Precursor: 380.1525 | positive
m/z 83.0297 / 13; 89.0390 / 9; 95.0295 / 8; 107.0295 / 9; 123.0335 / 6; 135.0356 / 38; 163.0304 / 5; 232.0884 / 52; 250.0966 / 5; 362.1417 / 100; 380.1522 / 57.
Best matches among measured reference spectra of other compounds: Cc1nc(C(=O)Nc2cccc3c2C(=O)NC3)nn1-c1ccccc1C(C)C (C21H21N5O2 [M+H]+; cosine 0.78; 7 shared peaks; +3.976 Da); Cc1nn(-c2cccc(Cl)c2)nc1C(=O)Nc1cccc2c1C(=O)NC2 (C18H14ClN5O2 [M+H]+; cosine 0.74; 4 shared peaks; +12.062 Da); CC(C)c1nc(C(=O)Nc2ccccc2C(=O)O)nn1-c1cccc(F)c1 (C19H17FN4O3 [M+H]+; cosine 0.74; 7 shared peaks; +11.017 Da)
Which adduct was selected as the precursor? [M+H]+
Neutral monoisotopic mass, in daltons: 379.1445
Which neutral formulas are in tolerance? C9H21ClF3N9O2 (-1.7 ppm), C20H18FN5O2 (+2.0 ppm), C12H23ClFN9S (-4.6 ppm), C14H26ClF4N3S (-5.2 ppm), C15H24F2N3O4P (-5.3 ppm); 93 CHNOPSFCl formulas within 10 ppm
Provide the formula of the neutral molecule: C20H18FN5O2
Translate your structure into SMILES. CCCc1nc(C(=O)Nc2cccc3c2C(=O)NC3)nn1-c1ccccc1F
MS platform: Bruker timsTOF Pro 2
Which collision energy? stepped 20/40/60 eV
CCS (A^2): 194.0
